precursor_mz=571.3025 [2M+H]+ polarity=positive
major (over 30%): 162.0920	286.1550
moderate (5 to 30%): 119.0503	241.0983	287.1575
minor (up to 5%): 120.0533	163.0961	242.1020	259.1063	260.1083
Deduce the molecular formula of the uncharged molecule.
C16H19N3O2
MS2 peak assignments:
286.1550 C16H20N3O2+, 241.0983 C14H13N2O2+, 162.0920 C10H12NO+
Please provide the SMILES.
Cc1ncn(Cc2cccc(C(=O)N(C)C)c2)c(=O)c1C
Which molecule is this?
3-[(4,5-dimethyl-6-oxo-1,6-dihydropyrimidin-1-yl)methyl]-N,N-dimethylbenzamide
Which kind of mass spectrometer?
Bruker timsTOF Pro 2
Which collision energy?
40 eV
Collision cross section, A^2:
232.4
